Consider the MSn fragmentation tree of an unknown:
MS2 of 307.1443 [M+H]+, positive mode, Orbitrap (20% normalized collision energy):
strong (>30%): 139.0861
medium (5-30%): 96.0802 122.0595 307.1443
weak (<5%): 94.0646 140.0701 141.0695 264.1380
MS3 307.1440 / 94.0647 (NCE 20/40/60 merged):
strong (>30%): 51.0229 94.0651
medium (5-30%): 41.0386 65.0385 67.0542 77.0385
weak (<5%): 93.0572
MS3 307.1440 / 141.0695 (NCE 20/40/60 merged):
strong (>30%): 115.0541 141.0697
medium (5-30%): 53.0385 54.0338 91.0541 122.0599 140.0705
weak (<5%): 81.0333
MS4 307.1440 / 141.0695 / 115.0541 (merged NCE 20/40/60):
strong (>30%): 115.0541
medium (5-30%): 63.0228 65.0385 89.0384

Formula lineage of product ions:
C19H19N2O2+, minus C13H11NO2 gives C6H8N+
C19H19N2O2+, minus C8H10N2O2 gives C11H9+, minus C2H2 gives C9H7+
- MolecularFormula: C19H18N2O2
- Predicted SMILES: O=C(Cc1cccc2ccccc12)Nc1onc2c1CCCC2
